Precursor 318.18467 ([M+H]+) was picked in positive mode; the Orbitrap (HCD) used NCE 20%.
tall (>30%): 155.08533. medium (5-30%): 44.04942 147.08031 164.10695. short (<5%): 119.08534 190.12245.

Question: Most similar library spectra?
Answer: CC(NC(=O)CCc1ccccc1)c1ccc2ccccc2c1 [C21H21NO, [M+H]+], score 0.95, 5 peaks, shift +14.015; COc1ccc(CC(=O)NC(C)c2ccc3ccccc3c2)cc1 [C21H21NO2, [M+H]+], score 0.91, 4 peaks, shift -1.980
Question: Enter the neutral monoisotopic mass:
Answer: 317.1780
Question: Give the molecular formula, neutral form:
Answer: C22H23NO
Question: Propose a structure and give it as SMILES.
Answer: Cc1cccc(CCC(=O)NC(C)c2cccc3ccccc23)c1
